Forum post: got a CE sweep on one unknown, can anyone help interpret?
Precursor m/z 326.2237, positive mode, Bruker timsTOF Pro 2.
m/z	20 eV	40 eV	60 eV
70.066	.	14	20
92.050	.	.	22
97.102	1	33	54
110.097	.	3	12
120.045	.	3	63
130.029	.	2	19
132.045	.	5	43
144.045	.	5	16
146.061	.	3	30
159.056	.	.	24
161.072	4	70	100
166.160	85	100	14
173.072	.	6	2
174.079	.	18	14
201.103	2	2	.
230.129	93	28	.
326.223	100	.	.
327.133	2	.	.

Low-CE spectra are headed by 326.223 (C20H28N3O+); high-CE spectra are headed by 161.072 (C9H9N2O+).
So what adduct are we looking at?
[M+H]+
Which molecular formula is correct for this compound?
C20H27N3O
In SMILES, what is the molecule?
c12ccccc1c(=O)n(C)c(CN(C1CCC(C)CC1)C1CC1)n2
